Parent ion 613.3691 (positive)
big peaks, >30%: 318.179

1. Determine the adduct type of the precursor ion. [2M+Na]+
2. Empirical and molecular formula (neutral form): C15H25N3O3
3. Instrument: Bruker timsTOF Pro 2
4. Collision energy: stepped 20/40/60 eV
5. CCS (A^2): 252.6
